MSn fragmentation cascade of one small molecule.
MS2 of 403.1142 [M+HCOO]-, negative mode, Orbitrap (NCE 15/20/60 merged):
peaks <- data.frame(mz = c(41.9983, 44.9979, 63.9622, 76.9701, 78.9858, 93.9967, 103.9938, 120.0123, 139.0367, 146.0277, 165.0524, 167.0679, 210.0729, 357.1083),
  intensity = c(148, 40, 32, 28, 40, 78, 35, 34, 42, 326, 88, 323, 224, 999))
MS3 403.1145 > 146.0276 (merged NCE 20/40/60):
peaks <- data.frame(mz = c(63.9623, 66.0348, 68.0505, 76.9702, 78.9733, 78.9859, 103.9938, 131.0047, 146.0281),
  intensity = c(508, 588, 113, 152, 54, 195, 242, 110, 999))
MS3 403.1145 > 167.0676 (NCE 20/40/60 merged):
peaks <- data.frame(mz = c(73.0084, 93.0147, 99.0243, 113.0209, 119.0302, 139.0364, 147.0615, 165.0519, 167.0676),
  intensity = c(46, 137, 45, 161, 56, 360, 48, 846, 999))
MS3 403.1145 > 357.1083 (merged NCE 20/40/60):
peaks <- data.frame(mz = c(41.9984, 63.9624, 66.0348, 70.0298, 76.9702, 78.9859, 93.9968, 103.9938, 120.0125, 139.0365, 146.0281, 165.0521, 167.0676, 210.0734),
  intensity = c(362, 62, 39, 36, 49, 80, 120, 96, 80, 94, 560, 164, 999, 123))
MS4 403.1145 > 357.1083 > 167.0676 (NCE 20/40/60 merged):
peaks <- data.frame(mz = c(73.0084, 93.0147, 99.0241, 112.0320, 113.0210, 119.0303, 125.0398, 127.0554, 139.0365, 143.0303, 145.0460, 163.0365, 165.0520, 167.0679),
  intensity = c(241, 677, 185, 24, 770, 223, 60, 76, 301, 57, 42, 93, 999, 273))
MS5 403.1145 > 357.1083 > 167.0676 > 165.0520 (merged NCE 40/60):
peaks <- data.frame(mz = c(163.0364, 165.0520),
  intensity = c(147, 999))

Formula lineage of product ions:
C17H21F2N2O5S- -(C7H12N2O5S)-> C10H9F2-
C17H21F2N2O5S- -(CH2O2)-> C16H19F2N2O3S- -(C6H10N2O3S)-> C10H9F2- -(H2)-> C10H7F2-
Q: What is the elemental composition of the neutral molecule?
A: C16H20F2N2O3S
Q: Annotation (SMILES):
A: CC1(c2ccc(F)c(F)c2)CC1C(=O)NC1CC(NS(C)(=O)=O)C1
